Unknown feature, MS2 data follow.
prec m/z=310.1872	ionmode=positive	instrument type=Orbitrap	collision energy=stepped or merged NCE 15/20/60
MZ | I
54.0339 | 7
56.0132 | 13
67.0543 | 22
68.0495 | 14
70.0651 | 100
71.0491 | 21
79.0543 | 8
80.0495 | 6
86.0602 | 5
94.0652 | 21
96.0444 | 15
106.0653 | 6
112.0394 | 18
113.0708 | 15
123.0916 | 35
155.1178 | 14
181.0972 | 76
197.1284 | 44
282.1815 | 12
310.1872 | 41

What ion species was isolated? [M+H]+. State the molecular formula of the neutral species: C14H23N5O3. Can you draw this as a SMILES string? COCc1cn(C2CCN(C(=O)NC3CCOCC3)C2)nn1.
